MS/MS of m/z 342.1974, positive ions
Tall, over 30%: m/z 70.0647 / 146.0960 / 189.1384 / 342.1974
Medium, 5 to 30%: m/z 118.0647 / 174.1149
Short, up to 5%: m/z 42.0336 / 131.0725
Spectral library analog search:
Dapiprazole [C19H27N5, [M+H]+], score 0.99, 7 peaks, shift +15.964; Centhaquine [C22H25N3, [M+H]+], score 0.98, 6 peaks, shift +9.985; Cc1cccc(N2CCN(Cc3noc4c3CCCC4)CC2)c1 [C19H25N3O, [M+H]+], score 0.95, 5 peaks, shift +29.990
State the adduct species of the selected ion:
[M+H]+
Based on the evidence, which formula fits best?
C20H24FN3O
Top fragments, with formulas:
189.1384 C12H17N2+, 146.0960 C10H12N+, 70.0647 C4H8N+
Fragment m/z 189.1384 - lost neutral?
C8H8FNO
Write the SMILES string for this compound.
Cc1ccccc1N1CCN(CCC(=O)Nc2ccc(F)cc2)CC1
MS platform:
Orbitrap ID-X
CE:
merged NCE 20/30/60
